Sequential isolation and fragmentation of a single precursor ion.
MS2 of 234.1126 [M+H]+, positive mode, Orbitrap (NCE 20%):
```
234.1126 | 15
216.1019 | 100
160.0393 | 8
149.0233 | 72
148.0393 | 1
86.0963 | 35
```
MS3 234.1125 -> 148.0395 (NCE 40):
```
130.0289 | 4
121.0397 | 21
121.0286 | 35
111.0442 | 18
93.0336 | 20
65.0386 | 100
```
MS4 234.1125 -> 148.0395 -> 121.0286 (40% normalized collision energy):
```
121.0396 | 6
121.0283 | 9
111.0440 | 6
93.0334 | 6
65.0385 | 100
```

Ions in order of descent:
C13H16NO3+ -(C5H10O)-> C8H6NO2+ -(CHN)-> C7H5O2+
Formula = C13H15NO3
Smiles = C1CCCCN1C(=O)c1ccccc1C(=O)O
